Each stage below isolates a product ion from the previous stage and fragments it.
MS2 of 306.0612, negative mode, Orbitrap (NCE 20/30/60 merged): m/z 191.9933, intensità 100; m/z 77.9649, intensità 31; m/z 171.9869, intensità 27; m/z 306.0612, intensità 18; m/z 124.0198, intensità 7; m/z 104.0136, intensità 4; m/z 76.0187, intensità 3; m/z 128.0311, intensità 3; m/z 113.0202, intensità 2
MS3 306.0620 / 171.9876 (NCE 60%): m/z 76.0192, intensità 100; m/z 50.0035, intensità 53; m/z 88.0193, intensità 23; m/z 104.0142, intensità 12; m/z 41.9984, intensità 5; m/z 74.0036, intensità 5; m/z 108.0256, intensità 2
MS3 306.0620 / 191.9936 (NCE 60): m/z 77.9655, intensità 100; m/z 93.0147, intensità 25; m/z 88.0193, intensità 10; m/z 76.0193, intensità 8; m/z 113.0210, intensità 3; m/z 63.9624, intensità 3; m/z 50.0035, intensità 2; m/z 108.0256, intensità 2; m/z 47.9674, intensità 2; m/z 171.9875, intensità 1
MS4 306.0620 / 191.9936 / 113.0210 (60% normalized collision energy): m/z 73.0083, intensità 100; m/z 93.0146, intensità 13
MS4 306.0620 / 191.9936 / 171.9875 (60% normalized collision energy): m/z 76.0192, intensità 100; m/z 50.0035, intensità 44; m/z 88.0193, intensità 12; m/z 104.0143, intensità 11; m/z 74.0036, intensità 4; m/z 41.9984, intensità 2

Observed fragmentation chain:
C12H14F2NO4S-, minus C6H11FO2 gives C6H3FNO2S-
C12H14F2NO4S-, minus C6H10O2 gives C6H4F2NO2S-, minus HNO2S gives C6H3F2-
C12H14F2NO4S-, minus C6H10O2 gives C6H4F2NO2S-, minus FH gives C6H3FNO2S-
{"adduct": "[M-H]-", "formula": "C12H15F2NO4S", "smiles": "CCC(C)(CNS(=O)(=O)c1ccc(F)cc1F)C(=O)O"}
